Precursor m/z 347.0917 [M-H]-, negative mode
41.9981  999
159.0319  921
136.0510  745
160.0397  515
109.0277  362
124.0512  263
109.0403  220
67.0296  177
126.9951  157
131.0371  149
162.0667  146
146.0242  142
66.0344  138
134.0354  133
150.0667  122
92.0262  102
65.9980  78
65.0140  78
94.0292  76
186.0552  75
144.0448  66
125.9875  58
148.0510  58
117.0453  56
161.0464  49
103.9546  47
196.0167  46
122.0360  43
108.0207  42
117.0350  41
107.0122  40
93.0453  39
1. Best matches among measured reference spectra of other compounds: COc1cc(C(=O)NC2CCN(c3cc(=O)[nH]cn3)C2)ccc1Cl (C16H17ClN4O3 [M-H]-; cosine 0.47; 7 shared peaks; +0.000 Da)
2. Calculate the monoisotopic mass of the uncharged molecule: 348.0989
3. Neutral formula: C16H17ClN4O3
4. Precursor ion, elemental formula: C16H16ClN4O3-
5. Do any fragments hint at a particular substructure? 41.9981 = cyanate
6. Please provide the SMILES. COc1cc(N2CCN(C(=O)c3cc(O)ccc3Cl)CC2)ncn1
7. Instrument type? Orbitrap ID-X
8. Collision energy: NCE 60
